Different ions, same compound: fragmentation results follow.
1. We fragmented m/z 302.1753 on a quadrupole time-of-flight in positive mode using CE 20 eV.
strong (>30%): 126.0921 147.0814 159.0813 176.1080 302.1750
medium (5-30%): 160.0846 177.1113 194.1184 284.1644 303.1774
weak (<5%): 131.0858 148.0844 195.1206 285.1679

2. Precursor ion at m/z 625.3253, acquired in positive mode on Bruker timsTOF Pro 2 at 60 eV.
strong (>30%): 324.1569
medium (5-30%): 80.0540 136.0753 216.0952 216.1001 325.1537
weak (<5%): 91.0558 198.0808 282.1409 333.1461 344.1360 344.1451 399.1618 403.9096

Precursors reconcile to 301.1680 from 302.1753 as [M+H]+, 301.1680 from 625.3253 as [2M+Na]+.
Molecular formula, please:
C18H23NO3
Fragment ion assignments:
from the [M+H]+ precursor, 194.1184 C11H16NO2+; 176.1080 C11H14NO+; 159.0813 C11H11O+; 147.0814 C10H11O+; 126.0921 C7H12NO+
Which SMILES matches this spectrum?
Cc1cccc(CC(CNC(=O)CC2C=CCC2)C(=O)O)c1
